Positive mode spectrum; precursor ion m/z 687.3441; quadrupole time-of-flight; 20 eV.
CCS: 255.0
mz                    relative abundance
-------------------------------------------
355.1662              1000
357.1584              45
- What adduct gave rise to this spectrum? [2M+Na]+
- Molecular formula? C15H28N2O4S
- The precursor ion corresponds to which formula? C30H56N4NaO8S2+
